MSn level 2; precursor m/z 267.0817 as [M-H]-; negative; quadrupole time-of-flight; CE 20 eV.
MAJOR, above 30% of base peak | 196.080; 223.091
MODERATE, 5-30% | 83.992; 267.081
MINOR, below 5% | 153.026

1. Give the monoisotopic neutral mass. 268.0882
2. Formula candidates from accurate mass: C10H10F2N6O (+2.1 ppm), C12H16N2O3S (+3.0 ppm), C10H13FN6S (-6.2 ppm), C8H16N2O8 (-6.3 ppm); 29 CHNOPSFCl formulas within 10 ppm
3. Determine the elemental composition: C12H16N2O3S
4. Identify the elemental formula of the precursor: C12H15N2O3S-
5. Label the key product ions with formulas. 223.091 C11H15N2OS-; 83.992 C3H2NS-
6. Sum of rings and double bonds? 6
7. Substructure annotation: carboxylic acid, amide, pyrrolidine, thiazole
8. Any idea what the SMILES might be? CCCC1(C(=O)O)CCCN1C(=O)c1cncs1
